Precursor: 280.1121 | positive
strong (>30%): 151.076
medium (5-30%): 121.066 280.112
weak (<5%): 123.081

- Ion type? [M+H]+
- Based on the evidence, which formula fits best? C13H17N3O2S
- Major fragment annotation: 151.076 C9H11O2+; 123.081 C8H11O+; 121.066 C8H9O+
- Structural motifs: methoxy; benzene ring
- Annotated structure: CCc1nnc(NCc2cc(OC)ccc2OC)s1
- Molecule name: N-[(2,5-dimethoxyphenyl)methyl]-5-ethyl-1,3,4-thiadiazol-2-amine
- Instrument: Bruker timsTOF Pro 2
- CE: 20 eV
- Collision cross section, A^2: 163.2
